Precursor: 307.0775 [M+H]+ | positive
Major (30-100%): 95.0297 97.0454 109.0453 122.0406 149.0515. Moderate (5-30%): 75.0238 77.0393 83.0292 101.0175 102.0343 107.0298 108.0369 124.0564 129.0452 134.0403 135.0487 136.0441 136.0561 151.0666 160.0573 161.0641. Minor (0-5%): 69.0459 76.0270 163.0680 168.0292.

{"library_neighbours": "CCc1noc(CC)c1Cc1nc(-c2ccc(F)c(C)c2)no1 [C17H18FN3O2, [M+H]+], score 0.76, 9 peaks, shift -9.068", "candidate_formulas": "C10H14N2O9 (+1.0 ppm), C12H11FN6OS (+1.0 ppm), C9H18ClF2N2O3P (-3.1 ppm), C9H17F3N2O2S2 (+6.1 ppm); 70 CHNOPSFCl formulas within 10 ppm", "formula": "C12H11FN6OS", "fragments": "151.0666 C8H8FN2+, 149.0515 C8H6FN2+, 129.0452 C8H5N2+, 109.0453 C7H6F+, 108.0369 C7H5F+, 107.0298 C7H4F+, 97.0454 C6H6F+, 95.0297 C6H4F+", "smiles": "S(Cc1nc(-c2ccc(C)c(F)c2)no1)c1nnnn1C", "instrument": "Bruker timsTOF Pro 2", "collision_energy": "60 eV", "ccs": "167.3"}
